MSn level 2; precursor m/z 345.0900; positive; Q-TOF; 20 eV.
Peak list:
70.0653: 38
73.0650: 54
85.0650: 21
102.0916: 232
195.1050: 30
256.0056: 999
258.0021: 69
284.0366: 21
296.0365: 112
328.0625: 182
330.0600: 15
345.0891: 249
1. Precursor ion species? [M+H]+
2. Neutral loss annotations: H3N (ammonia) to 328.0625
3. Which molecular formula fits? C12H16F4N2O3S
4. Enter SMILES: NC(C)(CNc1ccc(F)cc1S(=O)(=O)C(F)(F)F)COC
